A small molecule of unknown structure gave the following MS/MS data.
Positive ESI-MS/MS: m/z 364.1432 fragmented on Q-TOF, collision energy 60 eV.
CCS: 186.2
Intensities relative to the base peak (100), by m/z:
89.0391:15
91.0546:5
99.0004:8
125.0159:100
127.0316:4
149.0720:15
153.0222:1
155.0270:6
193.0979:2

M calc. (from [M+H]+): 364.1432 - 1.0073 = 363.1359 Da
My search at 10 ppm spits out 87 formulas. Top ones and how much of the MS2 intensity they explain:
C13H19F2N5O5 +1.4 ppm, 100%
C16H21N5O3S -1.6 ppm, 100%
C18H22ClN3O3 +2.6 ppm, 100%
NOTE: C18H22ClN3O3 and C13H19F2N5O5 tie on coverage -> reporting C18H22ClN3O3 (+2.6 ppm, RDBE 9)
Taking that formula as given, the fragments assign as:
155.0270 C8H8ClO+, loss of C10H15N3O2
127.0316 C7H8Cl+, loss of C11H15N3O3
125.0159 C7H6Cl+, loss of C11H17N3O3; chlorobenzyl
99.0004 C5H4Cl+, loss of C13H19N3O3
91.0546 C7H7+, loss of C11H16ClN3O3; benzyl/tropylium
89.0391 C7H5+, loss of C11H18ClN3O3
Fragmentation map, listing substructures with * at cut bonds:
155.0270 *Cc1c(Cl)cccc1OC
127.0316 *Cc1c(*)cccc1Cl
125.0159 *Cc1c(*)cccc1Cl
Hence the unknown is C1(C)Cc2c(C(=O)NCc3c(Cl)cccc3OC)nn(C)c2C(C)O1, corresponding to C18H22ClN3O3.
Exact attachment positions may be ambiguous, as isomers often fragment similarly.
